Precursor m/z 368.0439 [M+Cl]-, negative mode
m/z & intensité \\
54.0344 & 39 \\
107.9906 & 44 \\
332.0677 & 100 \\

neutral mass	333.0747
formula	C16H13F2N3OS
precursor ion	C16H13ClF2N3OS-
smiles	Cn1nc(-c2cccs2)cc1C(=O)NCc1ccc(F)cc1F
instrument	Orbitrap ID-X
collision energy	NCE 15/20/60 merged
